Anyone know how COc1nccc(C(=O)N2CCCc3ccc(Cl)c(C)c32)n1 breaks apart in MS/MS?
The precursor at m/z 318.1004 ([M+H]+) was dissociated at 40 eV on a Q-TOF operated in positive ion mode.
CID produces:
msms = [
    (81.0458,5,"C4H5N2+"),
    (82.0297,7,"C4H4NO+"),
    (109.0406,100),
    (111.0561,17,"C5H7N2O+"),
    (127.0514,12),
    (144.0817,7,"C10H10N+"),
    (145.0894,11,"C10H11N+"),
    (146.0972,10,"C10H12N+"),
    (157.0894,9,"C11H11N+"),
    (164.0277,6,"C9H7ClN+"),
    (176.0268,10,"C10H7ClN+"),
    (180.0221,12,"C9H7ClNO+"),
    (180.0587,33,"C10H11ClN+"),
    (181.0666,55),
    (194.0742,6),
    (195.0823,10),
    (208.0532,9,"C11H11ClNO+"),
    (244.0535,7),
    (282.1242,6,"C16H16N3O2+"),
    (290.1070,8,"C15H17ClN3O+")
]
